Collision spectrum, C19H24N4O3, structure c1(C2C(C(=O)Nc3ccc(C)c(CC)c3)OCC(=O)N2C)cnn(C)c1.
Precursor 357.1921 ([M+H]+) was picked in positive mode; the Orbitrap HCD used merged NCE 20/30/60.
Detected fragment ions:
mz = [44.0494,72.0442,91.0539,95.0601,109.0759,114.0550,123.0552,125.0708,134.0962,138.1026,162.0915,165.0659,194.0926,196.1083,222.0877,268.1449]
intensity = [23,20,8,35,16,88,10,21,27,22,9,7,12,100,30,9]
